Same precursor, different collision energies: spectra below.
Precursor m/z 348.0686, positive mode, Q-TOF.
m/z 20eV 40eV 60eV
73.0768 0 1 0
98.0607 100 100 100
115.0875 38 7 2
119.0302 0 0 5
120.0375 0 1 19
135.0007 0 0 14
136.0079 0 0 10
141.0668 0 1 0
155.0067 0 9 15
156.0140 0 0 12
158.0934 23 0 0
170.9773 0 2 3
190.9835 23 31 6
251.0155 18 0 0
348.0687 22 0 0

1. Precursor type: [M+H]+
2. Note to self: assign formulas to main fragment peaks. 251.0155 C9H10Cl2FN2O+; 190.9835 C8H6Cl2F+; 158.0934 C6H12N3O2+; 156.0140 C8H6ClF+; 155.0067 C8H5ClF+; 120.0375 C8H5F+; 115.0875 C5H11N2O+; 98.0607 C5H8NO+
3. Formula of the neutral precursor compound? C14H16Cl2FN3O2
4. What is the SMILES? CC(NC(=O)NC1CC(=O)N(C)C1)c1cc(F)c(Cl)cc1Cl
